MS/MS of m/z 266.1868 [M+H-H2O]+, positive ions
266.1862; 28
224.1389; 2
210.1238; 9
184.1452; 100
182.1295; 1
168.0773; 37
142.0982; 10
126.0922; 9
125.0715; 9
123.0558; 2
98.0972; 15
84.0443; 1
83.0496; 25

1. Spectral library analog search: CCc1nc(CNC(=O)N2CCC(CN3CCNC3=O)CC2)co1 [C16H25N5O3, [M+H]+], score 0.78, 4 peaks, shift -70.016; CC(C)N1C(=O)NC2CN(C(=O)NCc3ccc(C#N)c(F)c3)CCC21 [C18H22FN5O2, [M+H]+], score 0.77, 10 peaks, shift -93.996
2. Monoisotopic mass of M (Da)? 283.1896
3. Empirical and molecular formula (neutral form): C14H25N3O3
4. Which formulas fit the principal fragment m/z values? 184.1452 C9H18N3O+, 168.0773 C7H10N3O2+, 83.0496 C5H7O+
5. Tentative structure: CC(C)N1C(=O)NC2CN(C(=O)CC(C)(C)O)CCC21
6. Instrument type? Bruker timsTOF Pro 2
7. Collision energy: 20 eV
8. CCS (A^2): 158.7
